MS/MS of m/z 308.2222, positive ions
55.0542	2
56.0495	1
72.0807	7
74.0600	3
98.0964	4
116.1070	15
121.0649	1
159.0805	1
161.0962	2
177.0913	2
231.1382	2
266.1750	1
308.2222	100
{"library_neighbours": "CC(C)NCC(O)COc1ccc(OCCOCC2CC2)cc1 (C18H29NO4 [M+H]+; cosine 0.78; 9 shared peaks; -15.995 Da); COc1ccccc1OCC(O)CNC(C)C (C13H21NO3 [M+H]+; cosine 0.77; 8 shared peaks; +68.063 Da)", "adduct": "[M+H]+", "candidate_formulas": "C18H29NO3 (+0.6 ppm), C11H29N7OS (-1.6 ppm), C13H30ClN5O (+3.4 ppm); 6 CHNOPSFCl formulas within 5 ppm", "formula": "C18H29NO3", "fragments": "116.1070 C6H14NO+, 98.0964 C6H12N+, 74.0600 C3H8NO+, 72.0807 C4H10N+", "class": "Benzenoids > Phenols > Tyrosols and derivatives", "groups": "alcohol; secondary amine; benzene ring", "name": "Levobetaxolol", "smiles": "CC(C)NCC(O)COc1ccc(CCOCC2CC2)cc1", "instrument": "Orbitrap ID-X", "collision_energy": "NCE 20%"}
